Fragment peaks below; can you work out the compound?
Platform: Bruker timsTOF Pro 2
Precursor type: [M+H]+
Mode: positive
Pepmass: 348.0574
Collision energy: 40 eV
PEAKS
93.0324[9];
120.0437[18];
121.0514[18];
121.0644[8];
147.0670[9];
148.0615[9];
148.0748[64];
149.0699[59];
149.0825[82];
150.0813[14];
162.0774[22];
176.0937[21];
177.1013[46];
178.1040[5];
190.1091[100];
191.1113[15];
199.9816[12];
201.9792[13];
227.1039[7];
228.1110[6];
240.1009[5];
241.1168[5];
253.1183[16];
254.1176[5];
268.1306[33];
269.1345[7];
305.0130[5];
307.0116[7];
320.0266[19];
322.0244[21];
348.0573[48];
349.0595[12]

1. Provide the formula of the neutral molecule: C13H14BrN7
2. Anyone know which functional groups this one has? aniline nitrogen, imidazole, pyrimidine, aryl bromide
3. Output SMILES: CCn1cnc2c(N(C)Cc3ncc(Br)cn3)ncnc21
